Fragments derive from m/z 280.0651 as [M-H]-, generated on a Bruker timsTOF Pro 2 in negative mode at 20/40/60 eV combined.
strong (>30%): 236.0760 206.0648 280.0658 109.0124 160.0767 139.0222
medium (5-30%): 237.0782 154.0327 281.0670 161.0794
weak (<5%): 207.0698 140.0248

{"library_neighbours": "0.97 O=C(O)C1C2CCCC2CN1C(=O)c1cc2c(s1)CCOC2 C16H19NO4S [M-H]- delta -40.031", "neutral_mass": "281.0722", "formula": "C13H15NO4S", "fragments": "236.0760 C12H14NO2S-, 206.0648 C11H12NOS-, 154.0327 C7H8NOS-, 139.0222 C7H7OS-, 109.0124 C6H5S-", "neutral_losses": "CO2 (carbon dioxide) to 236.0760", "smiles": "O=C(O)C1CCCN1C(=O)c1cc2c(s1)CCOC2"}
